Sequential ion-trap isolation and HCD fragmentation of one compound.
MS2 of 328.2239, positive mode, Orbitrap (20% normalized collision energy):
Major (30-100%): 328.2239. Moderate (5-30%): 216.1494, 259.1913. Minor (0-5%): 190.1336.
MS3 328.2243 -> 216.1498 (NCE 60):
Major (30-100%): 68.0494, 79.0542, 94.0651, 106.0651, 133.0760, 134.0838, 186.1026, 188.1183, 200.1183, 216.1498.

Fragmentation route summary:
C17H26N7+ -(C4H8N4)-> C13H18N3+
ADDUCT: [M+H]+
FORMULA: C17H25N7
SMILES: C1CC1c1nc(C)c(C)c(N2CCN(CCn3ccnn3)CC2)n1
